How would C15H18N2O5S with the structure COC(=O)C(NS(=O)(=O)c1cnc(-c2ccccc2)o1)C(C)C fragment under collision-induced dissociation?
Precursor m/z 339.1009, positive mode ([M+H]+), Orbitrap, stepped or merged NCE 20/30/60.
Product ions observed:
70.0648 3
91.0539 26
104.0491 47
105.0331 32
116.0491 34
117.0569 12
144.0441 96
144.1016 3
145.0519 26
146.0597 87
161.0468 12
166.0530 5
172.0967 4
210.0219 10
279.0801 100
339.1008 52
